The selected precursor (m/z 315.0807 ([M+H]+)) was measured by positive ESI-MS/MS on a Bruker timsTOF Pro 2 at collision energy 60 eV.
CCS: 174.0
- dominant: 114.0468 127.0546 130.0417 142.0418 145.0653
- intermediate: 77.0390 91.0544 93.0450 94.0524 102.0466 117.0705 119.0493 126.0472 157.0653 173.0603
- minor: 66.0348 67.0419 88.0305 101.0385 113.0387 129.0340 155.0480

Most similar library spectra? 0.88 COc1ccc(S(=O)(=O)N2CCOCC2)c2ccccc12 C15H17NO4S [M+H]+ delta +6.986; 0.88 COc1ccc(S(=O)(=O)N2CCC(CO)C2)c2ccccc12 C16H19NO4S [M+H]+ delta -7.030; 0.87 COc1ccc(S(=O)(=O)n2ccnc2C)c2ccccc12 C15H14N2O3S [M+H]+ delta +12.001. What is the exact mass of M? 314.0725. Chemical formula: C16H14N2O3S. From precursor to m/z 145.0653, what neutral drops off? C6H6N2O2S. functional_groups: methoxy, sulfonamide, benzene ring, pyridine. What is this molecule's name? 4-methoxy-N-(pyridin-4-yl)naphthalene-1-sulfonamide. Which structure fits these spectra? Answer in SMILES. COc1ccc(S(=O)(=O)Nc2ccncc2)c2ccccc12.
